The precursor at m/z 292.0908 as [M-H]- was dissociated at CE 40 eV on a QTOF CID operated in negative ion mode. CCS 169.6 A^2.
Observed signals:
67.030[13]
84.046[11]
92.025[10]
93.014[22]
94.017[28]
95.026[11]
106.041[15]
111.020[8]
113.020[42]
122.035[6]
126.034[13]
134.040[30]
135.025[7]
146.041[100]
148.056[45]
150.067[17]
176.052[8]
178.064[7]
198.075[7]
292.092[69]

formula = C14H13F2N3O2
smiles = O=C(c1cn[nH]c1)N1CCOC(c2ccc(F)cc2F)C1
name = 2-(2,4-difluorophenyl)-4-(1H-pyrazole-4-carbonyl)morpholine
